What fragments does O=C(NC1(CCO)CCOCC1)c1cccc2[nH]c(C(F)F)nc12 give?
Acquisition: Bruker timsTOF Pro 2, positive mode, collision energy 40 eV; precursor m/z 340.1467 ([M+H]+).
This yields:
{"peak_mz": [167.0427, 194.0535, 195.0376, 213.0478],
 "rel": [3, 2, 100, 7],
 "label": ["C8H5F2N2+", "C9H6F2N3+", "C9H5F2N2O+", ""]}
